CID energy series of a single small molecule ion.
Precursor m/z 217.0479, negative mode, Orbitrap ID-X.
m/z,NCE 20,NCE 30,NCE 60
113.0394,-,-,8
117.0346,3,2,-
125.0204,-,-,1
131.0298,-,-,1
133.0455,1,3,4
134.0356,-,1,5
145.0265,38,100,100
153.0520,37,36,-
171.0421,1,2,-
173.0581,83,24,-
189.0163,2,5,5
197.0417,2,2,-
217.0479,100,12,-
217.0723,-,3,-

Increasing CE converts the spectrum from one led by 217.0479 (C10H8F3O2-) to one led by 145.0265 (C7H4F3-).
1. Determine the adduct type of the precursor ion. [M-H]-
2. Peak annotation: 173.0581 C9H8F3-, 153.0520 C9H7F2-, 145.0265 C7H4F3-
3. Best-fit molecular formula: C10H9F3O2
4. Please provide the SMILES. O=C(O)CCc1ccc(C(F)(F)F)cc1
